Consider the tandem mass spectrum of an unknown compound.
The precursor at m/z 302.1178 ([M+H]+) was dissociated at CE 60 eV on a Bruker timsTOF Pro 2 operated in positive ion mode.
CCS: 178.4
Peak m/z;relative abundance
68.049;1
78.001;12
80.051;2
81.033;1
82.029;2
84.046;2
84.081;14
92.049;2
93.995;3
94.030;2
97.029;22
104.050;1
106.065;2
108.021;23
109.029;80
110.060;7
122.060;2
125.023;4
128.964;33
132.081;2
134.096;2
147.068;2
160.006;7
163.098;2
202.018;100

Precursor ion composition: C12H20N3O4S+. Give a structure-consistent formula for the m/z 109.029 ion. C6H5O2+. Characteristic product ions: 84.081 = tetrahydropyridinium (piperidine type). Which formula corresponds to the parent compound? C12H19N3O4S. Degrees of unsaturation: 5. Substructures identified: amide; primary amine; sulfonamide; piperidine; furan. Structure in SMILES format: CNS(=O)(=O)c1cc(C(=O)N2CCCC(N)C2)c(C)o1.
